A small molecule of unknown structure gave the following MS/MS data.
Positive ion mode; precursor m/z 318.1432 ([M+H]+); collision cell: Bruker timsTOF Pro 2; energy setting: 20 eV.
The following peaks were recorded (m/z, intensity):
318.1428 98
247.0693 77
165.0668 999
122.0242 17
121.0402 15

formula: C14H18F3N3O2
groups: amide; tertiary amine; pyridine; piperazine; trifluoromethyl
smiles: CC1(C)CN(CC(F)(F)F)CCN1C(=O)c1cccc(=O)[nH]1
